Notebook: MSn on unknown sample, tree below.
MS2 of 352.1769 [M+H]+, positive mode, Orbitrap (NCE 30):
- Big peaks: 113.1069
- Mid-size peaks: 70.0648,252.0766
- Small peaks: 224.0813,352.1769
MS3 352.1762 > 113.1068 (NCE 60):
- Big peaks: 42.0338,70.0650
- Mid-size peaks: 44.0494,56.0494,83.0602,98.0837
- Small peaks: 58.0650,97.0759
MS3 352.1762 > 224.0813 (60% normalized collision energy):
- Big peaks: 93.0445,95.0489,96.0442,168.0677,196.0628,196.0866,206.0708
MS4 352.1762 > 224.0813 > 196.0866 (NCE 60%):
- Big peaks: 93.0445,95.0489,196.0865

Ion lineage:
C19H22N5O2+ -(C13H9N3O2)-> C6H13N2+
C19H22N5O2+ -(C6H12N2O)-> C13H10N3O+ -(CO)-> C12H10N3+
1. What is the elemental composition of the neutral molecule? C19H21N5O2
2. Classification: Organoheterocyclic compounds > Benzodiazepines > 1,4-benzodiazepines
3. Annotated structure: CN1CCN(CC(=O)N2c3ccccc3C(=O)Nc3cccnc32)CC1
4. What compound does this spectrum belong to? pirenzepine
